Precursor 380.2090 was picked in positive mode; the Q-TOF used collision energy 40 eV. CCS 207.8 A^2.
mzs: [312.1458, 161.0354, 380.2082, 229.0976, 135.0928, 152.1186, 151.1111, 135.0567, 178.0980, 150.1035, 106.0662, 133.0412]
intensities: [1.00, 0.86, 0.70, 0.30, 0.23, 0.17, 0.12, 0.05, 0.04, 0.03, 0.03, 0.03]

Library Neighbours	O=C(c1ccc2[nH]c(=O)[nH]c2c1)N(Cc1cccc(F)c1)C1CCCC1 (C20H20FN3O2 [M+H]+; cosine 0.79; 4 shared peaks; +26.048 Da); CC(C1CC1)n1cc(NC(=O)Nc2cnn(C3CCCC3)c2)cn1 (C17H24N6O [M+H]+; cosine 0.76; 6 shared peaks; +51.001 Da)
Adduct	[M+H]+
Formula	C21H25N5O2
Precursor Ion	C21H26N5O2+
Fragments	312.1458 C16H18N5O2+; 229.0976 C13H13N2O2+; 161.0354 C8H5N2O2+; 152.1186 C8H14N3+; 135.0928 C8H11N2+
Smiles	CN(C)c1cc(CNC(=O)c2ccc3c(c2)[nH]c(=O)n3C2CCCC2)ccn1
